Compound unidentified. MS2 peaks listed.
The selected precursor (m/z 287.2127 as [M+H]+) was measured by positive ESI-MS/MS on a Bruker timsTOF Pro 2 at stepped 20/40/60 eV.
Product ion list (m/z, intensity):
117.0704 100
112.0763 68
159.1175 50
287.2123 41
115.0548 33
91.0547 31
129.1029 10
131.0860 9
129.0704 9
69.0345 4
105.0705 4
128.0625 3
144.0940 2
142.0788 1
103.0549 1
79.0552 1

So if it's [M+H]+, the molecule itself is 287.2127 - 1.0073 = 286.2054 Da.
Candidate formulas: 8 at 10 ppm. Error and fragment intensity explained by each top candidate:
C15H27FN2O2 -0.8 ppm, 24%
C18H26N2O +3.2 ppm, 98%
C11H23FN8 +8.6 ppm, 28%
Unlike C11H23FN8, C18H26N2O can explain m/z 129.1029, namely as C6H13N2O+.
Fragment-based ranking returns C18H26N2O; error = +3.2 ppm, RDBE = 7.
Fragment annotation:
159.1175 C12H15+, loss of C6H12N2O
131.0860 C10H11+, loss of C8H16N2O
129.1029 C6H13N2O+, loss of C12H14
117.0704 C9H9+, loss of C9H18N2O
115.0548 C9H7+, loss of C9H20N2O
112.0763 C6H10NO+, loss of C12H17N
91.0547 C7H7+, loss of C11H20N2O; benzyl/tropylium
Taken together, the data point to N-{2-[(2,2-dimethyl-3-phenylcyclobutyl)amino]ethyl}cyclopropanecarboxamide (C18H26N2O; C(=O)(NCCNC1CC(c2ccccc2)C1(C)C)C1CC1).
Stereo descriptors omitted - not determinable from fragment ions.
